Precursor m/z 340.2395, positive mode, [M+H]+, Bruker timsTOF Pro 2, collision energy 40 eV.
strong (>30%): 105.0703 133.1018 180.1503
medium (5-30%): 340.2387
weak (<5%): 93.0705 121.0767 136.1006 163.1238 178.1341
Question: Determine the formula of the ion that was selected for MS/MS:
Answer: C21H30N3O+
Question: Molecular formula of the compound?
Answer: C21H29N3O
Question: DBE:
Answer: 9
Question: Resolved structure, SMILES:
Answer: Cc1ccccc1C(C)(C)C(=O)N1CCCC(Cc2nccn2C)C1
